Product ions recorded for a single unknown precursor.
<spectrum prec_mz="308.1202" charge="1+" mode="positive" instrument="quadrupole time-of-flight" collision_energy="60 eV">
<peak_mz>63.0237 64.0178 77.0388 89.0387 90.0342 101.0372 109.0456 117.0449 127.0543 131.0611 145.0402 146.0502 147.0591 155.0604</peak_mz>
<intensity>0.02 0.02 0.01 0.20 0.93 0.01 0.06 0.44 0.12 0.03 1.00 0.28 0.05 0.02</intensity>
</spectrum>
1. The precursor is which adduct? [M+H-H2O]+
2. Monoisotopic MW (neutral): 325.1227
3. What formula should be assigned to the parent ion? C18H15FN3O+
4. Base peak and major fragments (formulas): 147.0591 C10H8F+; 145.0402 C8H5N2O+; 127.0543 C10H7+; 117.0449 C7H5N2+; 109.0456 C7H6F+; 89.0387 C7H5+
5. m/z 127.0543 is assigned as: C10H7+
6. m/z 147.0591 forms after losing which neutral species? C8H7N3O
7. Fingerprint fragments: 109.0456 = fluorobenzyl
8. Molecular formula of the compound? C18H16FN3O2
9. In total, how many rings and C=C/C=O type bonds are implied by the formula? 12
10. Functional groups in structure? amide, alcohol, benzene ring, pyrrolidine, pyrazole, aryl fluoride
11. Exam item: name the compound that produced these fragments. 5-(4-fluorophenyl)-1-(1H-indazole-3-carbonyl)pyrrolidin-3-ol
12. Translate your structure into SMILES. Fc1ccc(C2CC(O)CN2C(=O)c2n[nH]c3ccccc23)cc1
